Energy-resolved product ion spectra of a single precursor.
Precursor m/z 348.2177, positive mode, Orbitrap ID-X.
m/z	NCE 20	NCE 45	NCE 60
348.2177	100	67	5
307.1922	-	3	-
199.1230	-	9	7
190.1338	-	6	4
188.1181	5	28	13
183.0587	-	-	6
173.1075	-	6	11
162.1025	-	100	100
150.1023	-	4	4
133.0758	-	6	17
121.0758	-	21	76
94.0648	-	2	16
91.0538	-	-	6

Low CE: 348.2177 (C21H26N5+) most intense. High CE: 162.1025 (C9H12N3+) most intense.
Question: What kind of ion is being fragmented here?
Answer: [M+H]+
Question: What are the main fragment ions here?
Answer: 188.1181 C11H14N3+; 173.1075 C11H13N2+; 162.1025 C9H12N3+; 133.0758 C8H9N2+; 121.0758 C7H9N2+
Question: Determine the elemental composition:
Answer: C21H25N5
Question: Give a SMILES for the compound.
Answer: Cc1nc2c(c(N3CC(n4c(C(C)C)nc5ccccc54)C3)n1)CCC2
